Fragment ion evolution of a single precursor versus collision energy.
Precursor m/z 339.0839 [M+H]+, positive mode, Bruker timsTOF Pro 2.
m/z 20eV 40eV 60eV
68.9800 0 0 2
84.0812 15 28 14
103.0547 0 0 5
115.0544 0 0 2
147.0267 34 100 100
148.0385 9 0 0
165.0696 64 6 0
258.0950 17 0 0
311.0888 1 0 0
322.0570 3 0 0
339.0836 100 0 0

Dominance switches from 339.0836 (C15H19N2O3S2+) to 147.0267 (C9H7S+) across the collision energy range.
- What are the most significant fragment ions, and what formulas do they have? 258.0950 C15H16NOS+, 147.0267 C9H7S+, 84.0812 C5H10N+
- What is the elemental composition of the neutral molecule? C15H18N2O3S2
- Suggested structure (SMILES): NS(=O)(=O)C1CCCN(C(=O)Cc2csc3ccccc23)C1
